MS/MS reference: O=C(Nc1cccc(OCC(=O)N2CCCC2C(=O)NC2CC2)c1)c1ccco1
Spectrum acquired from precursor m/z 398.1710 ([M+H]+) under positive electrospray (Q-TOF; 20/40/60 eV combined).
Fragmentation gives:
70.0656 123
82.0655 367
95.0135 518
111.0687 32
148.0403 59
188.0712 56
216.0661 58
226.0505 31
244.0611 28
285.1242 46
313.1193 999
341.1137 58
398.1723 43
